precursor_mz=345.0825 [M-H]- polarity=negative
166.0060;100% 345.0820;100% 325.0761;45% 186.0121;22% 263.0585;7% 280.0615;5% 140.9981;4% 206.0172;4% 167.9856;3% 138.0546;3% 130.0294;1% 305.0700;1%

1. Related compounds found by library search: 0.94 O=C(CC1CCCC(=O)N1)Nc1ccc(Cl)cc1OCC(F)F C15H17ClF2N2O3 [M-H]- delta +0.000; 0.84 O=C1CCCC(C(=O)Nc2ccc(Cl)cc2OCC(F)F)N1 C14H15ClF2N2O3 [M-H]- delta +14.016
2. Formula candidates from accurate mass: C9H23N4O4PS2 (-0.2 ppm), C15H17ClF2N2O3 (+0.6 ppm), C12H24Cl2N2O3S (+3.8 ppm), C16H12F2N4O3 (+5.9 ppm), C11H13ClF2N8O (+8.3 ppm); 100 CHNOPSFCl formulas within 10 ppm
3. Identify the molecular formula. C15H17ClF2N2O3
4. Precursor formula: C15H16ClF2N2O3-
5. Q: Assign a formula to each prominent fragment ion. 325.0761 C15H15ClFN2O3-; 263.0585 C13H12ClN2O2-; 166.0060 C8H5ClNO-
6. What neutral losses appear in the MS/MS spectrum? FH (hydrogen fluoride) to 325.0761
7. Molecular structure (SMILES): O=C(CC1CCCC(=O)N1)Nc1cccc(Cl)c1OCC(F)F
8. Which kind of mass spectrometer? Bruker timsTOF Pro 2
9. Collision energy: 20 eV
10. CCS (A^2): 176.9
